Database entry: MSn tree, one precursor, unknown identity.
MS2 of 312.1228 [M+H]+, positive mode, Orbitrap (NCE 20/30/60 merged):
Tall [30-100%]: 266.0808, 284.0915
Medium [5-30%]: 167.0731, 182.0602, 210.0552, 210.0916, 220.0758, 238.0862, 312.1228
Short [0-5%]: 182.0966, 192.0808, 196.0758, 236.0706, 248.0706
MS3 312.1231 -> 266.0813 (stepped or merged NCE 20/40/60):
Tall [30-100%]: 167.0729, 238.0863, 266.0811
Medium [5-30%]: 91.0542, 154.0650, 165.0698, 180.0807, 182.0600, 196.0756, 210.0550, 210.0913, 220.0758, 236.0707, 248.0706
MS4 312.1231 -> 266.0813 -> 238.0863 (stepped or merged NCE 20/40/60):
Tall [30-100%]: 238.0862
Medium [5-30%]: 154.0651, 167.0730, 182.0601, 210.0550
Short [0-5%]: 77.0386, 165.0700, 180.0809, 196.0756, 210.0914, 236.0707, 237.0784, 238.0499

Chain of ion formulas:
C18H18NO4+ -(C2H6O)-> C16H12NO3+ -(CO)-> C15H12NO2+
Q: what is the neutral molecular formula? C18H17NO4. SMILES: c1(=O)c(C(=O)OCC)cc2c(n1-c1ccccc1)CCCC2=O.
